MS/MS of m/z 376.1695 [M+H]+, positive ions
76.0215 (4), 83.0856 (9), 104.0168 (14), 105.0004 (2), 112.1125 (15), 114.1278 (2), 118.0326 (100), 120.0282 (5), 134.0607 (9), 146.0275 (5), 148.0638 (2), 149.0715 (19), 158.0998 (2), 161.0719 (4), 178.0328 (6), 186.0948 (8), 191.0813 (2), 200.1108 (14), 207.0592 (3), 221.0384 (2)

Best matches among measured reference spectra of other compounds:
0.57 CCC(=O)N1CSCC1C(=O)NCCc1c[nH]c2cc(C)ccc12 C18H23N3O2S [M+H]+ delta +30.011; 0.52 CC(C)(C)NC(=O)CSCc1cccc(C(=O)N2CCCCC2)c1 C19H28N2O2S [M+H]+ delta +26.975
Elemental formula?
C19H25N3O3S
Proposed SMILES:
COc1cccc(-c2noc(CSCC(=O)N(C)C3CCCCC3)n2)c1
Identify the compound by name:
N-cyclohexyl-2-({[3-(3-methoxyphenyl)-1,2,4-oxadiazol-5-yl]methyl}sulfanyl)-N-methylacetamide
Instrument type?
Bruker timsTOF Pro 2
Which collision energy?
40 eV
Collision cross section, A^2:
193.3
